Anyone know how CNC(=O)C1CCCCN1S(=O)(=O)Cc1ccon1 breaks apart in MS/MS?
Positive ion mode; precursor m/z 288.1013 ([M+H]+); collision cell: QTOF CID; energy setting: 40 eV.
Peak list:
84.0809	100	C5H10N+
96.0815	64	C6H10N+
83.0734	52	C5H9N+
82.0291	26	C4H4NO+
82.0654	21	C5H8N+
68.0497	13	C4H6N+
165.1026	12
143.1189	9	C7H15N2O+
137.1073	3
137.0716	2
80.0494	2	C5H6N+
